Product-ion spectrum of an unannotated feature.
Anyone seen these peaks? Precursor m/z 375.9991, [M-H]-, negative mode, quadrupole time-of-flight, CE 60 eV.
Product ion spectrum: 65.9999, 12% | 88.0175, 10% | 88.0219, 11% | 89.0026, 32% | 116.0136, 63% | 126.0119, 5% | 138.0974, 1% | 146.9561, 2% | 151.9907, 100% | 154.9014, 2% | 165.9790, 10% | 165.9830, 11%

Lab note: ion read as [M-H]-, so M = 375.9991 + 1.0073 = 377.0064 Da.
171 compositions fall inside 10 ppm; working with C16H12ClN3O2S2 (+1.1 ppm; RDBE 12).
How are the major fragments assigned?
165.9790 C7H4NS2-, loss of C9H7ClN2O2
151.9907 C7H3ClNO-, loss of C9H8N2OS2
126.0119 C6H5ClN-, loss of C10H6N2O2S2
116.0136 C7H2NO-, loss of C9H9ClN2OS2
88.0175 C6H2N-, loss of C10H9ClN2O2S2
Correct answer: CNC(=O)c1ccc(NC(=O)c2cnc(-c3ccsc3)s2)c(Cl)c1 with formula C16H12ClN3O2S2
